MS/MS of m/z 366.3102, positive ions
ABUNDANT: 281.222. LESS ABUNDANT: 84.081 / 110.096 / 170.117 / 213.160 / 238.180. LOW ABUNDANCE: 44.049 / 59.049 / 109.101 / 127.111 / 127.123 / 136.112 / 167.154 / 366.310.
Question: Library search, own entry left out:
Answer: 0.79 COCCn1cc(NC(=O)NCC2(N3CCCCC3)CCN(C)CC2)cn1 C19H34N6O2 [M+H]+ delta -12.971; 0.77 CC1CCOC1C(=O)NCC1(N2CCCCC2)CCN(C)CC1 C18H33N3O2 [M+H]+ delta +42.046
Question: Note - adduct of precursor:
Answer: [M+H]+
Question: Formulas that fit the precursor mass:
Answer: C16H40ClN7 (-1.2 ppm), C19H38F3N3 (+3.1 ppm), C21H39N3O2 (-3.6 ppm), C17H35N9 (+3.8 ppm); 5 CHNOPSFCl formulas within 5 ppm
Question: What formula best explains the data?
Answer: C21H39N3O2
Question: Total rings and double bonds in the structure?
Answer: 4
Question: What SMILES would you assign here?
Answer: CCC(OC1CCCC1)C(=O)NCC1(N2CCCCC2)CCN(C)CC1
Question: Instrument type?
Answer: Orbitrap ID-X
Question: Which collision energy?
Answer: NCE 30
